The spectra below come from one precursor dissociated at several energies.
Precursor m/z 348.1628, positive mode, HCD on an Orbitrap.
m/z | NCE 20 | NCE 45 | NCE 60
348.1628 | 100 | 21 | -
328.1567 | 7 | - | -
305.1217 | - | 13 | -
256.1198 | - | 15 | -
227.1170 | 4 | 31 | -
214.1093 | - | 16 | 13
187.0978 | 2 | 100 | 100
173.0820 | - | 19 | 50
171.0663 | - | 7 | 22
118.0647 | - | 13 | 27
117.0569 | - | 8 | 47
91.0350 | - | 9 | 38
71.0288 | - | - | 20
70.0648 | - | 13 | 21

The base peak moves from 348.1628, C17H20F2N5O+, at the lowest energy to 187.0978, C10H11N4+, at the highest.
Adduct: [M+H]+
Fragments: 305.1217 C15H15F2N4O+, 256.1198 C13H14N5O+, 214.1093 C11H12N5+, 187.0978 C10H11N4+, 173.0820 C9H9N4+, 171.0663 C9H7N4+, 91.0350 C4H5F2+, 71.0288 C4H4F+
Formula: C17H19F2N5O
Smiles: C=CCC(F)(F)C(=O)N1CCN(c2cc(-c3cccnc3)[nH]n2)CC1
